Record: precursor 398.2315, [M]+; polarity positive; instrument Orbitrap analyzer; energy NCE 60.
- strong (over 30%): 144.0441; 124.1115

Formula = C22H30N4O3
Fragments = 144.0441 C9H6NO+; 124.1115 C8H14N+
